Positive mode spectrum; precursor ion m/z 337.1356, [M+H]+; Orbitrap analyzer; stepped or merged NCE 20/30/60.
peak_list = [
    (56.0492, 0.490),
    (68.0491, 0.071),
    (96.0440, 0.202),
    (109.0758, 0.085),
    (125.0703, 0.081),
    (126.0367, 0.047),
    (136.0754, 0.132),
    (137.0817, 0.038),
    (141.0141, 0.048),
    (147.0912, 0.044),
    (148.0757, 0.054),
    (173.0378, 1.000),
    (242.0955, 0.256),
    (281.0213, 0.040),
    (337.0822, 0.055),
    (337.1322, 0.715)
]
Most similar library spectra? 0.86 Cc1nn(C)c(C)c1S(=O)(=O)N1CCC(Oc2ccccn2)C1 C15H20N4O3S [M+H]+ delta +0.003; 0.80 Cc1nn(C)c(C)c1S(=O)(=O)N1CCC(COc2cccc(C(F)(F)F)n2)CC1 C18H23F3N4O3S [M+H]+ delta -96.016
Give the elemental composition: C20H20N2OS
Q: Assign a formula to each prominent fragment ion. 96.0440 C5H6NO+; 68.0491 C4H6N+; 56.0492 C3H6N+
Can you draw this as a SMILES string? CCN(C(=O)CCc1ccccc1)c1nc(-c2ccccc2)cs1
